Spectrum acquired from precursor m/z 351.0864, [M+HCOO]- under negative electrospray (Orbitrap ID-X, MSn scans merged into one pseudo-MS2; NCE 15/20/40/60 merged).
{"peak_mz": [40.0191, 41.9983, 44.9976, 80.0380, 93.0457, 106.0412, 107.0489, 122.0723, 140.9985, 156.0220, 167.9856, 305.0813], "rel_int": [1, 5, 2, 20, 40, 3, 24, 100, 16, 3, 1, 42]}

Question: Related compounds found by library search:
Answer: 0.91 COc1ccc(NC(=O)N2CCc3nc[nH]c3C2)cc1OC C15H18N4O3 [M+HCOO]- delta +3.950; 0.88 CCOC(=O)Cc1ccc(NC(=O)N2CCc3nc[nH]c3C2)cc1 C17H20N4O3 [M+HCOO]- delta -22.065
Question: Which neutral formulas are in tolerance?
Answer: C13H15N4O3P (+0.1 ppm), C14H15ClN4O2 (-0.5 ppm), C6H17Cl2FN8O (-1.4 ppm), C11H16ClFN4O3 (-4.2 ppm), C12H19O7P (+4.4 ppm); 33 CHNOPSFCl formulas within 5 ppm
Question: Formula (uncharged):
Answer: C14H15ClN4O2
Question: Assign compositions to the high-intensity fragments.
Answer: 305.0813 C14H14ClN4O2-, 122.0723 C6H8N3-, 93.0457 C5H5N2-
Question: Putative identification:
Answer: N-(5-CHLORO-2-METHOXYPHENYL)-1H,4H,5H,6H,7H-IMIDAZO[4,5-C]PYRIDINE-5-CARBOXAMIDE
Question: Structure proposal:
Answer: COc1ccc(Cl)cc1NC(=O)N1CCc2nc[nH]c2C1
